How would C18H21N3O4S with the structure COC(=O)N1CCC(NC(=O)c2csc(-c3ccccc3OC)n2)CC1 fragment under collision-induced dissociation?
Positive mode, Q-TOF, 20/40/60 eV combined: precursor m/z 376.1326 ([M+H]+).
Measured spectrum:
peak_mz;relative abundance
70.0656;9
91.0551;8
137.0063;7
142.0871;37
146.0609;9
175.0095;8
190.0326;20
217.0435;24
218.0277;100
300.1170;7
344.1066;35
376.1334;98
